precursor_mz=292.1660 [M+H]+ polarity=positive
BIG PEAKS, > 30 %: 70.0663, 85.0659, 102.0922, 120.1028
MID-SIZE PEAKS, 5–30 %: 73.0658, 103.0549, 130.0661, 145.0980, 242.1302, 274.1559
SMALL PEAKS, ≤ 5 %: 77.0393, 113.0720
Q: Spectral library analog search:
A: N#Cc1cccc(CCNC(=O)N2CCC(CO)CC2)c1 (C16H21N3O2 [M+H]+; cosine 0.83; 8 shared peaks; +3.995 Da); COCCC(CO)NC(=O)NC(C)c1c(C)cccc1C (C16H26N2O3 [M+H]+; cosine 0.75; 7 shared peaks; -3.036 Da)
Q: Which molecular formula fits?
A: C15H21N3O3
Q: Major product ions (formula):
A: 130.0661 C9H8N+; 120.1028 C5H14NO2+; 102.0922 C5H12NO+; 85.0659 C5H9O+; 70.0663 C4H8N+
Q: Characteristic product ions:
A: 77.0393 = phenyl
Q: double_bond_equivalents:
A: 7
Q: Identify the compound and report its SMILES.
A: COCC(C)(O)CNC(=O)NC(C)c1cccc(C#N)c1
Q: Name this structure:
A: 1-[1-(3-cyanophenyl)ethyl]-3-(2-hydroxy-3-methoxy-2-methylpropyl)urea
Q: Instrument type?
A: Bruker timsTOF Pro 2
Q: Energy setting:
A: 20/40/60 eV combined
Q: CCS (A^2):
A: 169.5
